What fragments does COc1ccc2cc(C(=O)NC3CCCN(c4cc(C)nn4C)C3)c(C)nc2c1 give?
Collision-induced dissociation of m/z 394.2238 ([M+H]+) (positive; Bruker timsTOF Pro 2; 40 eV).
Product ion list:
BIG PEAKS, >30%: [172.0768 200.0715]
MID-SIZE PEAKS, 5-30%: [178.1354]
SMALL PEAKS, <5%: [202.0864 283.1456]
